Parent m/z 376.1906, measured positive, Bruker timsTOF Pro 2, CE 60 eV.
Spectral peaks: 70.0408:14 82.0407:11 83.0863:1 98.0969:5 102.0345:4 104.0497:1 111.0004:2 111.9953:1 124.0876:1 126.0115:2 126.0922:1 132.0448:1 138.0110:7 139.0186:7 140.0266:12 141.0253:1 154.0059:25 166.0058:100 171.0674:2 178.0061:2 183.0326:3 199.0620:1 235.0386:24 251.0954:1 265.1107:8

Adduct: [M+H]+
Formula: C19H26ClN5O
Smiles: CC1CCCCN1C(=O)c1ccc(NCc2ncnn2C(C)C)cc1Cl
